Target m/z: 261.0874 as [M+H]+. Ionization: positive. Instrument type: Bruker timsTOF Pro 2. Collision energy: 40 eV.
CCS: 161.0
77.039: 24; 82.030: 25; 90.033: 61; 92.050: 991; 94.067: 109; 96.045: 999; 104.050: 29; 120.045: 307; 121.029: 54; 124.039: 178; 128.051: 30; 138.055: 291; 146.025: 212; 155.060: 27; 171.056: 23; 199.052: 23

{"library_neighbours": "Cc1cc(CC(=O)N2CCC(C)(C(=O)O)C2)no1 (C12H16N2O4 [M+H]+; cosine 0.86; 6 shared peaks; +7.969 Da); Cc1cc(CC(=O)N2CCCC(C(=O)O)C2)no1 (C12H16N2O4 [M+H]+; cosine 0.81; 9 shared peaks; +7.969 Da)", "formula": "C13H12N2O4", "fragments": "146.025 C8H4NO2+; 138.055 C7H8NO2+; 120.045 C7H6NO+; 96.045 C5H6NO+; 92.050 C6H6N+", "smiles": "c1(CC(=O)Nc2cccc(C(=O)O)c2)cc(C)on1", "name": "3-[2-(5-methyl-1,2-oxazol-3-yl)acetamido]benzoic acid"}
